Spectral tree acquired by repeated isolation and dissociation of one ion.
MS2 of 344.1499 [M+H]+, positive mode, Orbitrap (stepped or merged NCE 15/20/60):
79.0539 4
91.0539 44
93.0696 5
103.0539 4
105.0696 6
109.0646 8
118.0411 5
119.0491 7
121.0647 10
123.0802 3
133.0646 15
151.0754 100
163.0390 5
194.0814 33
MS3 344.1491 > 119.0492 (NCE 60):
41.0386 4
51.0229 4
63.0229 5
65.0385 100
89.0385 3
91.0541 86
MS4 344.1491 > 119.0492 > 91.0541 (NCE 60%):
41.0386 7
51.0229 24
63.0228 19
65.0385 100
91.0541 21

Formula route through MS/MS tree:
C19H22NO5+ -(C11H15NO4)-> C8H7O+ -(CO)-> C7H7+
Elemental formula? C19H21NO5
Enter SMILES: COc1ccc(C(CO)N(C)C(=O)c2cc(C(=O)O)ccc2C)cc1
